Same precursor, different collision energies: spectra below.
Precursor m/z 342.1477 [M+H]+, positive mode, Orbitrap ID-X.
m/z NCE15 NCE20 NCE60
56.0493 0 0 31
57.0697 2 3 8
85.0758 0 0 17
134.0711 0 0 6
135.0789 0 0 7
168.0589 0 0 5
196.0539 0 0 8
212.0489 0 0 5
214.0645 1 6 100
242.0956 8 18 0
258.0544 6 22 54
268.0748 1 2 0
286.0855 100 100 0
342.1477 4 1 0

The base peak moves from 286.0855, C11H16N3O4S+, at the lowest energy to 214.0645, C8H12N3O2S+, at the highest.
{"fragments": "286.0855 C11H16N3O4S+; 258.0544 C9H12N3O4S+; 242.0956 C10H16N3O2S+; 214.0645 C8H12N3O2S+; 85.0758 C4H9N2+; 56.0493 C3H6N+", "formula": "C15H23N3O4S", "smiles": "CCOC(=O)c1csc(N2CCN(C(=O)OC(C)(C)C)CC2)n1"}
